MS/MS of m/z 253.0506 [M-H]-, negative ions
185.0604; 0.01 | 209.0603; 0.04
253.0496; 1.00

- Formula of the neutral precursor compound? C15H10O4
- Give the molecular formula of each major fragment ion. 209.0603 C14H9O2-
- Total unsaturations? 11
- Into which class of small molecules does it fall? Neoflavonoids / Neoflavones
- NP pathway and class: Shikimates and Phenylpropanoids; Flavonoids; Neoflavonoids
- Can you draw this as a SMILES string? O=c1cc(-c2ccccc2)c2c(O)cc(O)cc2o1
- Give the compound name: Serratin
- Which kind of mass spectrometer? Orbitrap ID-X
- Energy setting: NCE 20%
